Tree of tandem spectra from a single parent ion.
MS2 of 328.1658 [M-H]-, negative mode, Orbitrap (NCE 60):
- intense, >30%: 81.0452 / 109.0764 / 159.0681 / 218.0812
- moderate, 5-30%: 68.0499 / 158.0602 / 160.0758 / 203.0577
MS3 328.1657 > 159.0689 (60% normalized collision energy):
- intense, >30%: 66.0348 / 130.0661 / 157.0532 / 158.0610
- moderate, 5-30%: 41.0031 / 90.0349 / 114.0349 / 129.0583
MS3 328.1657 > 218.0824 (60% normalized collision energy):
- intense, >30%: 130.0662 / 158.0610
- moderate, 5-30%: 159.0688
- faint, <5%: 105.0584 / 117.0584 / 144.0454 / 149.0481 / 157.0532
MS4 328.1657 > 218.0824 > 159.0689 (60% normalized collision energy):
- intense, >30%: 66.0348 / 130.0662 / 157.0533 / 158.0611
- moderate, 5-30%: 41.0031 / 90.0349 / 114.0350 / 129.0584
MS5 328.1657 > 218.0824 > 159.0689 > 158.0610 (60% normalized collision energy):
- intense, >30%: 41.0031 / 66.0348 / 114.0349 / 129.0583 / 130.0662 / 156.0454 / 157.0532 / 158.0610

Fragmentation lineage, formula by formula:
C18H22N3O3- -(C8H13N2O2)-> C10H9NO-
C18H22N3O3- -(C6H10N2)-> C12H12NO3- -(C2H3O2)-> C10H9NO- -(H)-> C10H8NO-
FORMULA	C18H23N3O3
SMILES	CCn1cc(C2C(C(=O)OC)=C(C)NC3=C2C(=O)CCC3)c(C)n1
NAME	methyl 4-(1-ethyl-3-methyl-1H-pyrazol-4-yl)-2-methyl-5-oxo-1,4,5,6,7,8-hexahydro-3-quinolinecarboxylate
